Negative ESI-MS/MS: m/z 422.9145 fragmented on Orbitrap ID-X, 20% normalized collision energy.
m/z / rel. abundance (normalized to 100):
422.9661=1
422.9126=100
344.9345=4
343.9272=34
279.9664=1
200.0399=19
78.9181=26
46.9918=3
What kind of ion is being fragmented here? [M-H]-
What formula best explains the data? C12H13BrN2O4S3
What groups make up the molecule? aniline nitrogen, sulfonamide, benzene ring, thiophene, aryl bromide
What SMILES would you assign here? CN(c1cccc(NS(=O)(=O)c2ccc(Br)s2)c1)S(C)(=O)=O
Which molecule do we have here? 5-bromo-N-{3-[methyl(methylsulfonyl)amino]phenyl}-2-thiophenesulfonamide
